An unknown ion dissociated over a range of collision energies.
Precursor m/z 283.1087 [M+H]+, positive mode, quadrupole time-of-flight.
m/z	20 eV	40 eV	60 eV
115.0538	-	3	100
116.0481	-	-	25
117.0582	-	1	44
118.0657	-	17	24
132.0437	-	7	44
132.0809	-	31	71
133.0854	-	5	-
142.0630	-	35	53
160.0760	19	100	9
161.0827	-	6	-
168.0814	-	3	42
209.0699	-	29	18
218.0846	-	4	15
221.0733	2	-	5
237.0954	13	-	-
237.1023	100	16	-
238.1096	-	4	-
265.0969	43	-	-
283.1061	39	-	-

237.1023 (C15H13N2O+) dominates at low energy and 115.0538 (C9H7+) at high energy.
Formula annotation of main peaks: 265.0969 C16H13N2O2+, 237.1023 C15H13N2O+, 218.0846 C15H10N2+, 160.0760 C10H10NO+, 132.0809 C9H10N+, 132.0437 C8H6NO+, 118.0657 C8H8N+, 117.0582 C8H7N+. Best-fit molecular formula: C16H14N2O3. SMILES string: CC1Cc2ccccc2N1C(=O)c1ccc(C(=O)O)nc1.
